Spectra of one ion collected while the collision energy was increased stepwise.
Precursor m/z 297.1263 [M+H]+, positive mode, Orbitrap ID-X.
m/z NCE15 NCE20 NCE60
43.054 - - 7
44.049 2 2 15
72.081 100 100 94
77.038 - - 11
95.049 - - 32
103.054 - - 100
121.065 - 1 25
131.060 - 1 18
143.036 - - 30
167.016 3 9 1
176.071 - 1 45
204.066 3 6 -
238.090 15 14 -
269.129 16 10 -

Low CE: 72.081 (C4H10N+) most intense. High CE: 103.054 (C8H7+) most intense.
Q: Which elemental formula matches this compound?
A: C14H20N2O3S
Q: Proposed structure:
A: C=Cc1ccc(S(=O)(=O)N(CCC)CC(=O)NC)cc1
